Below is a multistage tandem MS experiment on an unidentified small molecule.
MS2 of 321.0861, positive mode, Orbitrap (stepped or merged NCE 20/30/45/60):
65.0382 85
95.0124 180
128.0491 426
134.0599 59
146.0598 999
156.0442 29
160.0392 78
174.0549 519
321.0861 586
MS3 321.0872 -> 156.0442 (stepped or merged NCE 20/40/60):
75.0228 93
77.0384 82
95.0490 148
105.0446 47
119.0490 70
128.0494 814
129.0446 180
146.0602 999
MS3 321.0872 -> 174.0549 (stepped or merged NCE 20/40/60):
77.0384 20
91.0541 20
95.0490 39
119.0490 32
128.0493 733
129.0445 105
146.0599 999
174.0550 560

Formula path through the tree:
C18H13N2O4+ -(C8H7NO3)-> C10H6NO+
C18H13N2O4+ -(C8H5NO2)-> C10H8NO2+
Adduct: [M+H]+. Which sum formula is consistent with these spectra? C18H12N2O4. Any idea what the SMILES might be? c1ccc(-c2cc(COC(=O)c3ccc4ccccc4n3)no2)o1.
